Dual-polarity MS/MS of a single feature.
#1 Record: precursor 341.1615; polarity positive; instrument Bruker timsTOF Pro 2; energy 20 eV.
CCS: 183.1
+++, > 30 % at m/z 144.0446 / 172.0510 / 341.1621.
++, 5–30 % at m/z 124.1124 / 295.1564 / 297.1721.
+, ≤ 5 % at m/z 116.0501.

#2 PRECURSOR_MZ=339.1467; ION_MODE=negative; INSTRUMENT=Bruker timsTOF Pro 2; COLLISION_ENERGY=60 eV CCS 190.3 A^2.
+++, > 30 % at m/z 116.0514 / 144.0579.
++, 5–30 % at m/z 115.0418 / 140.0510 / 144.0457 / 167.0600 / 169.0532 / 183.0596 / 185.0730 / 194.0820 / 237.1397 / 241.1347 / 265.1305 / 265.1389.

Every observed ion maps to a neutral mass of 340.1542 from 341.1615 as [M+H]+, 340.1540 from 339.1467 as [M-H]-.
Anyone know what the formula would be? C18H20N4O3. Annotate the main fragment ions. from the [M+H]+ precursor, 297.1721 C17H21N4O+, 295.1564 C17H19N4O+, 172.0510 C9H6N3O+, 144.0446 C9H6NO+, 124.1124 C8H14N+. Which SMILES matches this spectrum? O=C(O)C1CC2CCCCC2N1C(=O)c1ccc(-n2ccnn2)cc1.
